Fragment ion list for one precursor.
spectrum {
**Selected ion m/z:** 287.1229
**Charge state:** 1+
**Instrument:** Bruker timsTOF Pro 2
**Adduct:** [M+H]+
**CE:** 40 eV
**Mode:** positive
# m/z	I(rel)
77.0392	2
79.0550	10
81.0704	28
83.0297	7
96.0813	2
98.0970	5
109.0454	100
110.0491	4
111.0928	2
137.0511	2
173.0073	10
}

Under [M+H]+, neutral M equals 287.1229 - 1.0073 = 286.1156 Da.
The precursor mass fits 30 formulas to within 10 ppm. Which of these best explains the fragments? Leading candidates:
C11H13F3N6 +0.9 ppm, 97%
C13H19FN2O2S +1.7 ppm, 100%
C8H14F4N6O -3.1 ppm, 93%
C13H16F2N2O3 +9.5 ppm, 94%
The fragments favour C13H19FN2O2S (+1.7 ppm; RDBE 5).
Explained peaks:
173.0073 C7H6FO2S+, loss of C6H14N2
109.0454 C7H6F+, loss of C6H14N2O2S; fluorobenzyl
98.0970 C6H12N+, loss of C7H8FNO2S
81.0704 C6H9+, loss of C7H11FN2O2S
Annotated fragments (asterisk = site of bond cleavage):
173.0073 *S(=O)(=O)c1cccc(F)c1C
109.0454 *c1cccc(F)c1C
98.0970 *C1CCCC1CN
81.0704 *CC1CCCC1*
Hit: N-[2-(aminomethyl)cyclopentyl]-3-fluoro-2-methylbenzene-1-sulfonamide, C13H19FN2O2S, c1ccc(S(=O)(=O)NC2CCCC2CN)c(C)c1F
